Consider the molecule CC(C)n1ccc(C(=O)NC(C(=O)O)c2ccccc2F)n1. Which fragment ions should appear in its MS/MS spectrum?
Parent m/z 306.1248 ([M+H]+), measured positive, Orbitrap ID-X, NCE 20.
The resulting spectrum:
+++, over 30%: m/z 137.0709 [C7H9N2O+] 155.0814 260.1192 [C14H15FN3O+]
++, 5 to 30%: m/z 124.0556 [C7H7FN+] 154.0974 [C7H12N3O+]
+, up to 5%: m/z 95.0240 [C4H3N2O+] 306.1247 [C15H17FN3O3+]
